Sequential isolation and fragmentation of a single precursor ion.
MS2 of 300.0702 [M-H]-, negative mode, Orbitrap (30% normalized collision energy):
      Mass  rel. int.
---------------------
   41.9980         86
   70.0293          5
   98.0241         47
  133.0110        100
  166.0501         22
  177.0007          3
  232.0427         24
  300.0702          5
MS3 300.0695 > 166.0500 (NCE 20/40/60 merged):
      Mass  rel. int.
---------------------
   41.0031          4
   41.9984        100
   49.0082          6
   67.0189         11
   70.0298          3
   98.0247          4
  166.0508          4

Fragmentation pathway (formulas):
C16H14NO3S- -(C8H6S)-> C8H8NO3-
formula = C16H15NO3S
smiles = CC(O)(CNC(=O)c1cc2ccccc2s1)c1ccco1
